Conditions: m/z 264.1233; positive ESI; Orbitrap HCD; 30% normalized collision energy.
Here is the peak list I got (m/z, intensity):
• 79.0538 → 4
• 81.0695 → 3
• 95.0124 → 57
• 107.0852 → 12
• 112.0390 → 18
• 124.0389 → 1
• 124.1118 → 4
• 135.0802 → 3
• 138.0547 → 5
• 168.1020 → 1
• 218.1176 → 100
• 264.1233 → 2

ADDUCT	[M+H]+
NEUTRAL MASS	263.1158
PRECURSOR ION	C14H18NO4+
FRAGMENTS	218.1176 C13H16NO2+; 138.0547 C7H8NO2+; 135.0802 C9H11O+; 124.1118 C8H14N+; 112.0390 C5H6NO2+; 107.0852 C8H11+; 95.0124 C5H3O2+; 79.0538 C6H7+
NEUTRAL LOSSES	CH2O2 (formic acid (or H2O + CO)) to 218.1176
FORMULA	C14H17NO4
RDBE	7
GROUPS	carboxylic acid; amide; pyrrolidine; furan
SMILES	O=C(O)C1CC2CCCCC2N1C(=O)c1ccco1
